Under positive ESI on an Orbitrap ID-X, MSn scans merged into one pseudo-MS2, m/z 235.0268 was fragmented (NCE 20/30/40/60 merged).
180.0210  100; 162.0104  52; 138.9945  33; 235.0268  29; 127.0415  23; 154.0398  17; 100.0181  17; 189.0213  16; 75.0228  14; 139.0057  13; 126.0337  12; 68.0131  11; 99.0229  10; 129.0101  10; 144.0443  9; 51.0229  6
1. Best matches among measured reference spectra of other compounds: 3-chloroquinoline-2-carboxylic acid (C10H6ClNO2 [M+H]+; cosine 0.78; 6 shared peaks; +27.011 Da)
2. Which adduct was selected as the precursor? [M+H]+
3. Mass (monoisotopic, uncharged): 234.0196
4. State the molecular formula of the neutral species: C11H7ClN2O2
5. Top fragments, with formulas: 189.0213 C10H6ClN2+; 75.0228 C6H3+
6. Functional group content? carboxylic acid; benzene ring; pyrimidine; aryl chloride
7. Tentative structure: O=C(O)c1cc(-c2ccccc2Cl)ncn1
